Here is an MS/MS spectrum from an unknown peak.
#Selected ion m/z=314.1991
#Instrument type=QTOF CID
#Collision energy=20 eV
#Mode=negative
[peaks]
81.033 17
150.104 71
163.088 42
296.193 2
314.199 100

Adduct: [M-H]-
Formula: C17H25N5O
Smiles: C1CC(CNC(=O)Nc2cnn(C(C)C3CC3)c2)CCC1C#N
